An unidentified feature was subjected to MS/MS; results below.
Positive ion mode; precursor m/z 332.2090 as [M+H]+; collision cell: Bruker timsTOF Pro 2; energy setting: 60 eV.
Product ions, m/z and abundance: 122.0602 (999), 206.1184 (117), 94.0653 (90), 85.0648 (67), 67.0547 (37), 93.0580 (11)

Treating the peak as [M+H]+ leaves a neutral of 332.2090 - 1.0073 = 331.2017 Da.
Taking C17H25N5O2 from the 16 candidates at 10 ppm (+2.7 ppm error, RDBE 8).
Going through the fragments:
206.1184 C12H16NO2+, loss of C5H10N4
122.0602 C7H8NO+, loss of C10H18N4O
94.0653 C6H8N+, loss of C11H18N4O2
85.0648 C5H9O+, loss of C12H17N5O
67.0547 C5H7+, loss of C12H19N5O2
These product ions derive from Cc1cc(C(=O)NC(C)c2ncnn2C)c(C)n1C1CCCOC1, molecular formula C17H25N5O2.
